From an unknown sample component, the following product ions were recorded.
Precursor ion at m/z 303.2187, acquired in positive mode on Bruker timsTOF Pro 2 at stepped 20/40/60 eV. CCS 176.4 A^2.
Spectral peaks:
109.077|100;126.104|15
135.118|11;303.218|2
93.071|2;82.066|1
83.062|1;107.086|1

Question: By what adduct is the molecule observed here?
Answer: [M+H]+
Question: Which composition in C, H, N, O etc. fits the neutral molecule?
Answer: C17H26N4O
Question: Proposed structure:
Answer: CC(NC(=O)NC12CC3CC(CC(C3)C1)C2)c1ccn(C)n1
Question: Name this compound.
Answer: 1-(adamantan-1-yl)-3-[1-(1-methyl-1H-pyrazol-3-yl)ethyl]urea
